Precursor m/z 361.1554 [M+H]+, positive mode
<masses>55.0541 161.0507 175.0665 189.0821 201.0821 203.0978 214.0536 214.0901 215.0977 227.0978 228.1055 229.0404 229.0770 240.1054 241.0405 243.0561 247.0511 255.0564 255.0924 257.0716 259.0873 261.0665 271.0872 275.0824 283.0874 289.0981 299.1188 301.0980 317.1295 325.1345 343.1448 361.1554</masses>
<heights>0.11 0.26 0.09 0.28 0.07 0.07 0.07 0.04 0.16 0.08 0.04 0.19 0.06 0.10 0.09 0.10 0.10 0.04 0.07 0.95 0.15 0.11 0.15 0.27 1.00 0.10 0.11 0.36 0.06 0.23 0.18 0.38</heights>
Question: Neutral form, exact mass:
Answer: 360.1485
Question: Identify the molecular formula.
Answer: C19H21FN2O4
Question: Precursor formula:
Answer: C19H22FN2O4+
Question: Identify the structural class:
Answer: Quinolines and derivatives / Quinoline carboxylic acids
Question: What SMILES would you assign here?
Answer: CC1CCc2c(N3CCC(O)CC3)c(F)cc3c(=O)c(C(=O)O)cn1c23
Question: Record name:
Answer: nadifloxacin
Question: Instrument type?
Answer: Orbitrap ID-X
Question: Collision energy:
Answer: NCE 60%
